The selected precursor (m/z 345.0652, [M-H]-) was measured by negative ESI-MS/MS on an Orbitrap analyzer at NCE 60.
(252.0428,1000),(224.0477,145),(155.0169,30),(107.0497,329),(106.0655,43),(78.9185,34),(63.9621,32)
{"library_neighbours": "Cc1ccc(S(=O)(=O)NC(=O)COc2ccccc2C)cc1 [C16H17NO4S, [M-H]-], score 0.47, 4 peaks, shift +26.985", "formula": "C17H15ClN2O4", "precursor_ion": "C17H14ClN2O4-", "fragments": "107.0497 C7H7O-", "smiles": "Cc1ccc(OCC(=O)NN=Cc2cc3c(cc2Cl)OCO3)cc1"}
